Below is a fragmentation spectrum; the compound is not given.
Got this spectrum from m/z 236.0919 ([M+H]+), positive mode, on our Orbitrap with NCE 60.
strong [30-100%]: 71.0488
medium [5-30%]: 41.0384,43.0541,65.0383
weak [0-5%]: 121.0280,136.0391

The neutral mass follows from [M+H]+ as 236.0919 - 1.0073 = 235.0846 Da.
The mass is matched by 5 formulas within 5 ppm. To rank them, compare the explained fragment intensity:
C12H13NO4 +0.7 ppm, 100%
C10H15F2NOS +1.6 ppm, 97%
C9H14FNO5 -4.2 ppm, 97%
C7H14ClN5O2 +4.3 ppm, 97%
Preferred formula C12H13NO4 -- +0.7 ppm, RDBE 7, strongest fragment support.
Formulas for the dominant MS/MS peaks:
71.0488 C4H7O+, loss of C8H7NO3
65.0383 C5H5+, loss of C7H9NO4
43.0541 C3H7+, loss of C9H7NO4
41.0384 C3H5+, loss of C9H9NO4
Structural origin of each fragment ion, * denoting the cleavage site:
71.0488 *C1CCCO1
Pretty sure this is O=C(O)c1cccc(NC(=O)C2CCCO2)c1 - formula checks out as C12H13NO4.
